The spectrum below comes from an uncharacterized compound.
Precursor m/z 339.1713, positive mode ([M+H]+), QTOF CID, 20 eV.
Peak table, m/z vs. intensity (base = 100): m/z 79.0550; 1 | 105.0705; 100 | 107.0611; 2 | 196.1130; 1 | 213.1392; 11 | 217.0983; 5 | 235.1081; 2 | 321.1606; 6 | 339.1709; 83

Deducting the [M+H]+ adduct from the precursor gives 339.1713 - 1.0073 = 338.1640 Da.
Mass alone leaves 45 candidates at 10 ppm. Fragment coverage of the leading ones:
C13H22N8OS +0.9 ppm, 100%
C20H22N2O3 +2.9 ppm, 100%
C10H20F2N8O3 +4.1 ppm, 100%
Tied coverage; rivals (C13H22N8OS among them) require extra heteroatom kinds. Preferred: C20H22N2O3, +2.9 ppm, RDBE 11.
How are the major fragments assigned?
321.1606 C20H21N2O2+, loss of water (H2O)
217.0983 C12H13N2O2+, loss of C8H10O
213.1392 C14H17N2+, loss of C6H6O3
105.0705 C8H9+, loss of C12H14N2O3
Each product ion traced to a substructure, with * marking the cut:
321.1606 *C(=O)C1CC(C(=O)N(Cc2ccccn2)Cc2ccccc2C)C1
217.0983 *C(=O)C1CC(C(=O)N(*)Cc2ccccn2)C1
213.1392 *N(Cc1ccccn1)Cc1ccccc1C
105.0705 *Cc1ccccc1C
Formula C20H22N2O3 - structure Cc1ccccc1CN(Cc1ccccn1)C(=O)C1CC(C(=O)O)C1.
